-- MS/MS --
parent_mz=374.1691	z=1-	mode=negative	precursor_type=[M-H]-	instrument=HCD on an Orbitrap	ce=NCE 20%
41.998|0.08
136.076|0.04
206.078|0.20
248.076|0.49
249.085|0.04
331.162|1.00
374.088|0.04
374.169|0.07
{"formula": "C17H24F3N3O3", "smiles": "O=C(NC1(C(F)(F)F)NC(=O)N(C2CCCCC2)C1=O)C1CCCCC1"}
